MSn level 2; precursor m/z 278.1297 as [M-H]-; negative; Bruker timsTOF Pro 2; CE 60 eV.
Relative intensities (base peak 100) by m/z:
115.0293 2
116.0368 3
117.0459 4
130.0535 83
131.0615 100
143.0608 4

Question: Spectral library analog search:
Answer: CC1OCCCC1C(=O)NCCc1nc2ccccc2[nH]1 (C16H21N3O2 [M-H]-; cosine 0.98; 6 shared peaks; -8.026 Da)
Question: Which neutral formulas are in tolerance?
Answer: C17H17N3O (-0.7 ppm), C14H18FN3O2 (-4.8 ppm), C11H19F2N3O3 (-8.9 ppm); 15 CHNOPSFCl formulas within 10 ppm
Question: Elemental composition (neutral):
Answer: C17H17N3O
Question: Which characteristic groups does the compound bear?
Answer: amide, benzene ring, imidazole
Question: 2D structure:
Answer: Cc1cccc(C(=O)NCCc2nc3ccccc3[nH]2)c1
Question: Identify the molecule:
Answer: N-[2-(1H-1,3-benzodiazol-2-yl)ethyl]-3-methylbenzamide
